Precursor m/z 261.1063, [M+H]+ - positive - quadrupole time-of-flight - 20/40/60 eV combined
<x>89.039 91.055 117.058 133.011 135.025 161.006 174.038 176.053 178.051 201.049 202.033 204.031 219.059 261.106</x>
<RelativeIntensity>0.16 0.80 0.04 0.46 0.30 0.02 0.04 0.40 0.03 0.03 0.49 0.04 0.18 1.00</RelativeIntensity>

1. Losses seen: C3H6 (propene) to 219.059
2. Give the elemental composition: C14H16N2OS
3. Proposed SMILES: Cc1nc(-c2ccccc2)c(C(=O)NC(C)C)s1
